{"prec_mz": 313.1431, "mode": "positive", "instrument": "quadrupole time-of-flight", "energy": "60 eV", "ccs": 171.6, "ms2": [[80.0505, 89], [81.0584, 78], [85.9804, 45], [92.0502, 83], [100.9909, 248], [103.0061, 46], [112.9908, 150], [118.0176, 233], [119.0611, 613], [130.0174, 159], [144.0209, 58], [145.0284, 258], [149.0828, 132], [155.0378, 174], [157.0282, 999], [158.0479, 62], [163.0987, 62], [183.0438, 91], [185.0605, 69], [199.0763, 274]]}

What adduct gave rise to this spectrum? [M+H]+. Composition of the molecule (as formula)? C14H21ClN4O2. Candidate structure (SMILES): CC1(C)CN(c2ncnc(N)c2Cl)CC2(CCCOC2)O1.
